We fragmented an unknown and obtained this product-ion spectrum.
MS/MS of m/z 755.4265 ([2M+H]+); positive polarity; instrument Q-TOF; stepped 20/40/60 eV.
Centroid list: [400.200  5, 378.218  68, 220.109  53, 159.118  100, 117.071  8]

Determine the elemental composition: C23H27N3O2
Functional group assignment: amide; benzene ring; pyridine; pyrrolidine
Structure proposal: CC1(C)CCc2ccccc2C1NC(=O)c1cccc(C(=O)N2CCCC2)n1
